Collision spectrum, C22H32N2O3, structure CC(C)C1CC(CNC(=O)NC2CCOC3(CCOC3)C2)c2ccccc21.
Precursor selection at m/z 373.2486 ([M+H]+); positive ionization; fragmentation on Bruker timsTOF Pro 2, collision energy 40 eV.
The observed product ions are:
over 30% | 117.0703 [C9H9+] 158.1180 [C8H16NO2+]
5 to 30% | 93.0705 [C7H9+] 95.0861 [C7H11+] 97.0653 [C6H9O+] 131.0859 [C10H11+] 140.1073 [C8H14NO+] 141.0915 [C8H13O2+]
CCS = 189.0
